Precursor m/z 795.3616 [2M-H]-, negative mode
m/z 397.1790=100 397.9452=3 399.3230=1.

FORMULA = C23H22N6O
PRECURSOR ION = C46H43N12O2-
FRAGMENTS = 397.1790 C23H21N6O-
INSTRUMENT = Bruker timsTOF Pro 2
COLLISION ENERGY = 20 eV
